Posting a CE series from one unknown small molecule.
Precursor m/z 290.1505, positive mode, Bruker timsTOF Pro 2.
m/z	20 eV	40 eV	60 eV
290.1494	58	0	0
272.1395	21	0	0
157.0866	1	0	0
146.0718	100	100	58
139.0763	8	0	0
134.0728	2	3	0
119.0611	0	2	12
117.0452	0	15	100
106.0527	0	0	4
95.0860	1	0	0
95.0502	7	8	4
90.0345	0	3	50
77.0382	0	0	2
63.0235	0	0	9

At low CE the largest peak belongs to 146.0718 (C8H8N3+); by high CE, 117.0452 (C7H5N2+) is largest.
{"adduct": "[M+H]+", "fragments": "272.1395 C15H18N3O2+, 146.0718 C8H8N3+, 119.0611 C7H7N2+, 117.0452 C7H5N2+, 90.0345 C6H4N+", "formula": "C15H19N3O3", "smiles": "C1COCCC1C(CNc1ccc(C#N)c(C)n1)C(=O)O"}
